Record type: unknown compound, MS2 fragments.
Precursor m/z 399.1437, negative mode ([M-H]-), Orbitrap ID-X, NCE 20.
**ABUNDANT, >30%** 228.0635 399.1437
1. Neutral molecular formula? C21H19F3N4O
2. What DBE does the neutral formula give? 13
3. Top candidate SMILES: Cc1nc(C(NC(=O)C2CC2c2ccc(C(F)(F)F)cc2)c2ccccc2)n[nH]1
4. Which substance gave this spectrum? N-[(5-methyl-1H-1,2,4-triazol-3-yl)(phenyl)methyl]-2-[4-(trifluoromethyl)phenyl]cyclopropane-1-carboxamide
